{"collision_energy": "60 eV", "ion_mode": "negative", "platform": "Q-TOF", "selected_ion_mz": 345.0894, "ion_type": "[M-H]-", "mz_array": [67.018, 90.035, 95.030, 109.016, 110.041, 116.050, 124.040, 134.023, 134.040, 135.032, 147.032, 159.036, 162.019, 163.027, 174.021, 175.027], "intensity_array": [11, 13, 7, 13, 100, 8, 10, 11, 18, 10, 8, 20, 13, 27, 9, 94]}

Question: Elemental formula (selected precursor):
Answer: C17H14FN2O5-
Question: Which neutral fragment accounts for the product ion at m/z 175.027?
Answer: C8H9FNO2
Question: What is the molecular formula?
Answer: C17H15FN2O5
Question: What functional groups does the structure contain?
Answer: carboxylic acid; amide; lactam; benzene ring; furan; aryl fluoride
Question: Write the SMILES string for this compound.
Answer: CN(C(=O)c1ccc(C(=O)O)o1)C1CCN(c2ccccc2F)C1=O
Question: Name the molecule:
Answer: 5-{[1-(2-fluorophenyl)-2-oxopyrrolidin-3-yl](methyl)carbamoyl}furan-2-carboxylic acid
